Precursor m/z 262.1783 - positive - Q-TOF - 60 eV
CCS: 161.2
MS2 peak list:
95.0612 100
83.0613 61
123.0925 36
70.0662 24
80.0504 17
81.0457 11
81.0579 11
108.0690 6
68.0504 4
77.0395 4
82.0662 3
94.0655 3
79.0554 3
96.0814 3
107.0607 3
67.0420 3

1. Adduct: [M+H]+
2. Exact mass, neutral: 261.1702
3. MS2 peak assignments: 123.0925 C7H11N2+; 95.0612 C5H7N2+; 83.0613 C4H7N2+
4. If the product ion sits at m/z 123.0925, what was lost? C5H9N5
5. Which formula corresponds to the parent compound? C12H19N7
6. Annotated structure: Cc1cnn(CC(C)NCc2nnnn2C2CC2)c1
